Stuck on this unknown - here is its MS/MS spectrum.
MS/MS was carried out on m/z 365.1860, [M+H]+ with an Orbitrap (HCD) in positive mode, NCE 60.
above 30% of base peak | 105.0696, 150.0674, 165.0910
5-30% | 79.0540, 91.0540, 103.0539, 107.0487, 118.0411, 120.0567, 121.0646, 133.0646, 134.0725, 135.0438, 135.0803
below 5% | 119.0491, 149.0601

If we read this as [M+H]+, the neutral should be 365.1860 - 1.0073 = 364.1787 Da.
Taking C22H24N2O3 from the 32 candidates at 5 ppm (+0.1 ppm error, RDBE 12).
Fragment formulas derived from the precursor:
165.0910 C10H13O2+, loss of C12H12N2O
150.0674 C9H10O2+, loss of C13H15N2O
135.0438 C8H7O2+, loss of C14H18N2O
134.0725 C9H10O+, loss of C13H15N2O2
133.0646 C9H9O+, loss of C13H16N2O2
105.0696 C8H9+, loss of C14H16N2O3
79.0540 C6H7+, loss of C16H18N2O3
Formula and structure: C22H24N2O3; COc1ccc(CCn2c(C)nc(=O)c(-c3ccccc3)c2C)cc1OC
